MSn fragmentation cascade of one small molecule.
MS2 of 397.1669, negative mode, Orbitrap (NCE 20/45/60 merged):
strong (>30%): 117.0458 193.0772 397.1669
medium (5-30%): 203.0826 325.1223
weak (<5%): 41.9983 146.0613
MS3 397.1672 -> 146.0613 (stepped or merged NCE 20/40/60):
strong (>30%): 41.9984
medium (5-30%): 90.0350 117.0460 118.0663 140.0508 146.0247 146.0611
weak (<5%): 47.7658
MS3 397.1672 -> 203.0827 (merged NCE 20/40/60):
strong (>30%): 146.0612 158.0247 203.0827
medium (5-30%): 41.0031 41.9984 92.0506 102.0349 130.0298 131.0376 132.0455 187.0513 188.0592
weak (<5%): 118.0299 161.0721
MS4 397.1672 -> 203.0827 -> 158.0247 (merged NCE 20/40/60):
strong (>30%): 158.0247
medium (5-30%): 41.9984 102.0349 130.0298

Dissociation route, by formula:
C24H21N4O2- -(C15H13N3O)-> C9H8NO-
C24H21N4O2- -(C13H10N2)-> C11H11N2O2- -(C2H7N)-> C9H4NO2-
adduct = [M-H]-
formula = C24H22N4O2
smiles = CN(C)C(=O)Cc1ccc(NC(=O)c2ccc(-n3cnc4ccccc43)cc2)cc1
